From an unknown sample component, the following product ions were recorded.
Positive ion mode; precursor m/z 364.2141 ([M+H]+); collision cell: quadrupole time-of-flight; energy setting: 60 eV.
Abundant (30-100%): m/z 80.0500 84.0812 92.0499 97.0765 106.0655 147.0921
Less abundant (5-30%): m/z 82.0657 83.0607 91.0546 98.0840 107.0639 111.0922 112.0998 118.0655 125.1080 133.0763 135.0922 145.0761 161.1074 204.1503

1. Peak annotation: 147.0921 C9H11N2+; 92.0499 C6H6N+; 84.0812 C5H10N+
2. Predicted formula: C21H25N5O
3. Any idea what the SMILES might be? Cc1ccc(-c2noc(C(C)N3CCN(Cc4ccncc4)CC3)n2)cc1
4. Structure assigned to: 1-{1-[3-(4-methylphenyl)-1,2,4-oxadiazol-5-yl]ethyl}-4-[(pyridin-4-yl)methyl]piperazine
